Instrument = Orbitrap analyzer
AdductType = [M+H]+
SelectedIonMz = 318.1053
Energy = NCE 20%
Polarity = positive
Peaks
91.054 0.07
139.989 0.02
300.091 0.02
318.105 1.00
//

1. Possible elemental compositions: C11H19N5O2S2 (0.0 ppm), C9H13F2N9S (-0.8 ppm), C19H15N3S (-2.0 ppm); 28 CHNOPSFCl formulas within 5 ppm
2. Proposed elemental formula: C19H15N3S
3. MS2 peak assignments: 91.054 C7H7+
4. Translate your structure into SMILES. c1ccc(CNc2nnc(-c3cccs3)c3ccccc23)cc1
